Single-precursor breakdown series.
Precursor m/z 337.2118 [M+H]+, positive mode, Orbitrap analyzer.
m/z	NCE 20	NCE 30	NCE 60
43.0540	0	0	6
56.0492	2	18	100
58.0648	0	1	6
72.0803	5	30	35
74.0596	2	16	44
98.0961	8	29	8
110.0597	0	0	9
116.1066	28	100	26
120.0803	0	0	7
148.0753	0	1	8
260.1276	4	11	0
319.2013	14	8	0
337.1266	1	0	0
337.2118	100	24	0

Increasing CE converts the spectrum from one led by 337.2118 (C18H29N2O4+) to one led by 56.0492 (C3H6N+).
Formula	C18H28N2O4
Class	Organooxygen compounds / Carbonyl compounds
Name	acebutolol
Smiles	CCCC(=O)Nc1ccc(OCC(O)CNC(C)C)c(C(C)=O)c1
